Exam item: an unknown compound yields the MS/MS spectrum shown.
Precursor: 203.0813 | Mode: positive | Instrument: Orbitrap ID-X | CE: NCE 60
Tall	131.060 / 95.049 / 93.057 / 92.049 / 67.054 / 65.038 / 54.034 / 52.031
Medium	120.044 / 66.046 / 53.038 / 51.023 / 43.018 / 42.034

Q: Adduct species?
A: [M+H-H2O]+
Q: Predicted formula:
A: C11H12N2O3
Q: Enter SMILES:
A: Cc1cc(-n2c(C)cc(C(=O)O)c2C)no1
